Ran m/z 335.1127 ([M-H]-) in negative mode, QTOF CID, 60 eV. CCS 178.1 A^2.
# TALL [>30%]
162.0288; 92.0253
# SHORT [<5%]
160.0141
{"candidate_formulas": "C16H15F3N4O (+0.5 ppm), C10H17FN6O6 (+1.8 ppm), C14H20N6S2 (+2.6 ppm), C13H22ClFN4OS (+3.8 ppm), C12H24Cl2F2N2O2 (+5.0 ppm); 71 CHNOPSFCl formulas within 10 ppm", "formula": "C16H15F3N4O", "precursor_ion": "C16H14F3N4O-", "fragments": "162.0288 C5H3F3N3-, 160.0141 C5HF3N3-, 92.0253 C4H2N3-", "name": "N-cyclopropyl-3-({[4-(trifluoromethyl)pyrimidin-2-yl]amino}methyl)benzamide", "smiles": "O=C(NC1CC1)c1cccc(CNc2nccc(C(F)(F)F)n2)c1"}
